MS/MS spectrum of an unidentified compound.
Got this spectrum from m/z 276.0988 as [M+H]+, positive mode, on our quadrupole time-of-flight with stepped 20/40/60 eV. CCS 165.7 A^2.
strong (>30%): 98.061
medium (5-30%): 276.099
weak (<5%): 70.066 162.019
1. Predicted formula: C13H13N3O4
2. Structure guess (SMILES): CN1CC(NC(=O)c2cc(-c3ccco3)on2)CC1=O
